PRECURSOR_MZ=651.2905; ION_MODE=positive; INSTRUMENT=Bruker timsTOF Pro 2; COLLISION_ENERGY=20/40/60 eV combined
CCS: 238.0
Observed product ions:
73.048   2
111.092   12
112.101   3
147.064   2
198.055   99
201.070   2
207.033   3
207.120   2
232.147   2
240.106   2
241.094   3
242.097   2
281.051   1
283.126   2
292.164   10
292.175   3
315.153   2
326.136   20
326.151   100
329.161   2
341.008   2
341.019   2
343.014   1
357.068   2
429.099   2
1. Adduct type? [2M+H]+
2. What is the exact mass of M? 325.1426
3. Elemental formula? C18H19N3O3
4. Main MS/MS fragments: 326.151 C18H20N3O3+, 198.055 C12H8NO2+, 111.092 C6H11N2+
5. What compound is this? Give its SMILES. CC1CC(=O)NCCN1C(=O)c1ccc(Oc2cccnc2)cc1
6. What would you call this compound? 7-methyl-1-[4-(pyridin-3-yloxy)benzoyl]-1,4-diazepan-5-one
